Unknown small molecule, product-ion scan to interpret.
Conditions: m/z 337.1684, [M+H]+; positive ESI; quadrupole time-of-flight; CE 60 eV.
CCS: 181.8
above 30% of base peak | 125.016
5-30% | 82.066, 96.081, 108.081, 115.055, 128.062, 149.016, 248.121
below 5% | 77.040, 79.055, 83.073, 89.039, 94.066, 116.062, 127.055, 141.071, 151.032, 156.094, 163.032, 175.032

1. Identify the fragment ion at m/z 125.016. C7H6Cl+
2. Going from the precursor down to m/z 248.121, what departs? C3H7NO2
3. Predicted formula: C18H25ClN2O2
4. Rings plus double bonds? 7
5. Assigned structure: CC(O)C(=O)NC(c1ccc(Cl)cc1)C1CC2CCC(C1)N2C
6. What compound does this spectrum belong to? N-[(4-chlorophenyl)({8-methyl-8-azabicyclo[3.2.1]octan-3-yl})methyl]-2-hydroxypropanamide
